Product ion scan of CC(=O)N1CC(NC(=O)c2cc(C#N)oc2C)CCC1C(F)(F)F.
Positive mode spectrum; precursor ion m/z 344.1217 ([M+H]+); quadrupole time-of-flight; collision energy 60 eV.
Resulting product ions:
78.0345 = 23; 85.0450 = 45; 95.0297 = 20; 98.0225 = 37; 104.0311 = 24 <C4H4F2N+>; 105.0521 = 27 <C5H7F2+>; 110.0214 = 41 <C3H3F3N+>; 112.0560 = 33; 115.0361 = 35; 124.0374 = 70 <C4H5F3N+>; 132.0618 = 54 <C6H8F2N+>; 134.0241 = 1000 <C7H4NO2+>; 152.0686 = 265 <C6H9F3N+>
